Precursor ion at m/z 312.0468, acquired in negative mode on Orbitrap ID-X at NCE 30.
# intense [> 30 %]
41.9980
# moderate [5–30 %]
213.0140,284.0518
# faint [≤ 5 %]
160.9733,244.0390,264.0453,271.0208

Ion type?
[M-H]-
Molecular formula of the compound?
C12H9F6NO2
What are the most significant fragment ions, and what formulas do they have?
284.0518 C11H8F6NO-, 213.0140 C8H3F6-, 41.9980 CNO-
Which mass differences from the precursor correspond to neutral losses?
CO (carbon monoxide) to 284.0518
Best-matching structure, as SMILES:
CC1NC(=O)OC1c1cc(C(F)(F)F)cc(C(F)(F)F)c1
